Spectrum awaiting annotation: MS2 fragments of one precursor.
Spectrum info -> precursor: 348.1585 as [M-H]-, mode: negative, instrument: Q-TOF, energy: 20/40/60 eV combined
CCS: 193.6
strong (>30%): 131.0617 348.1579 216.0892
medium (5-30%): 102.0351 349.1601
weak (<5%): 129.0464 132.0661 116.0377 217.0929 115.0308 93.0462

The [M-H]- assignment implies a neutral mass of 348.1585 + 1.0073 = 349.1658 Da.
Elemental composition C18H19N7O (+1.9 ppm, RDBE 13), picked from 50 formulas within 10 ppm.
Formulas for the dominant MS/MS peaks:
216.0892 C10H10N5O-, loss of C8H8N2
131.0617 C8H7N2-, loss of C10H11N5O
129.0464 C8H5N2-, loss of C10H13N5O
102.0351 C7H4N-, loss of C11H14N6O
The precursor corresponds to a C18H19N7O species with structure CN(c1cccc(C#N)c1)C1CCN(c2nc3c(cnn3C)c(=O)[nH]2)C1.
